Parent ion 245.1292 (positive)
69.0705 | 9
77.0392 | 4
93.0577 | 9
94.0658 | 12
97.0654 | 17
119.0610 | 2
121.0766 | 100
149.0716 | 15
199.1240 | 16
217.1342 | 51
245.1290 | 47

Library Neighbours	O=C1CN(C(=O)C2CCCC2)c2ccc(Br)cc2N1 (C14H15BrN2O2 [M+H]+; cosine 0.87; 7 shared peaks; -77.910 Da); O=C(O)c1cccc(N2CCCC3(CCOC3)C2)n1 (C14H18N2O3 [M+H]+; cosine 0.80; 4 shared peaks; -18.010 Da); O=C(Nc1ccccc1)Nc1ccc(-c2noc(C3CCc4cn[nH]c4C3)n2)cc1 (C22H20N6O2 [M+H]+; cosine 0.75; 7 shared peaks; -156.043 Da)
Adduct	[M+H]+
Neutral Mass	244.1212
Candidate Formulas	C7H16N8S (+0.2 ppm), C6H18ClFN6O (+1.9 ppm), C14H16N2O2 (+3.1 ppm), C9H16F4N2O (+8.4 ppm), C7H13FN8O (+9.4 ppm); 12 CHNOPSFCl formulas within 10 ppm
Formula	C14H16N2O2
Fragments	217.1342 C13H17N2O+, 199.1240 C13H15N2+, 149.0716 C8H9N2O+, 121.0766 C7H9N2+, 97.0654 C6H9O+
Diagnostic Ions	77.0392 = phenyl
Smiles	O=C1CN(C(=O)C2CCCC2)c2ccccc2N1
Instrument	Bruker timsTOF Pro 2
Collision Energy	20/40/60 eV combined
Ccs	154.7
